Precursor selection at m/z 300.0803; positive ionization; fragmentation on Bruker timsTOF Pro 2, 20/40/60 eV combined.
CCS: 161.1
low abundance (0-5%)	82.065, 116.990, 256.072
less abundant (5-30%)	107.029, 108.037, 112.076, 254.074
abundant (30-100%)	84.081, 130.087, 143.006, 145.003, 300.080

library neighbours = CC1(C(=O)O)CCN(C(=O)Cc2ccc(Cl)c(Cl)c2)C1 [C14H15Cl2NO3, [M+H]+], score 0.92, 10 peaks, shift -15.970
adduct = [M+H]+
formula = C14H15ClFNO3
fragments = 143.006 C7H5ClF+; 130.087 C6H12NO2+; 112.076 C6H10NO+; 107.029 C7H4F+; 84.081 C5H10N+
rdbe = 7
smiles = CC1(C(=O)O)CCN(C(=O)Cc2c(F)cccc2Cl)C1
